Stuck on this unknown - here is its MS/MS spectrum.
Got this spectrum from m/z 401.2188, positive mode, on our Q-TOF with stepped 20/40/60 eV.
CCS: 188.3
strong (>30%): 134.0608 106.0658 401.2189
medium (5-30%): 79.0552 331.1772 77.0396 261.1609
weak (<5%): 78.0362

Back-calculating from [M+H]+, 401.2188 - 1.0073 yields a neutral mass of 400.2115 Da.
Even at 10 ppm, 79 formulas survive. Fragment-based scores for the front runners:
C14H28N10O2S -0.5 ppm, 100%
C21H28N4O4 +1.2 ppm, 99%
C18H29FN4O5 -1.7 ppm, 100%
C11H26F2N10O4 +2.2 ppm, 100%
Fragment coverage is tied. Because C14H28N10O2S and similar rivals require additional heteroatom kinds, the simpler C21H28N4O4 is chosen (+1.2 ppm; RDBE 10).
Annotated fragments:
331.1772 C17H23N4O3+, loss of C4H6O
261.1609 C15H21N2O2+, loss of C6H8N2O2
134.0608 C8H8NO+, loss of C13H21N3O3
106.0658 C7H8N+, loss of C14H21N3O4
79.0552 C6H7+, loss of C15H22N4O4
77.0396 C6H5+, loss of C15H24N4O4
For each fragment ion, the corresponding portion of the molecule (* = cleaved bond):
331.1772 *c1noc(C2(OCC)CCN(C(=O)c3cccn3C3CC3)CC2)n1
261.1609 *C1(OCC)CCN(C(=O)c2cccn2C2CC2)CC1
134.0608 *C(=O)c1cccn1C1CC1
106.0658 *c1cccn1C1CC1
The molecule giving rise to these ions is CCOC1(c2nc(C3CCCO3)no2)CCN(C(=O)c2cccn2C2CC2)CC1 (C21H28N4O4).
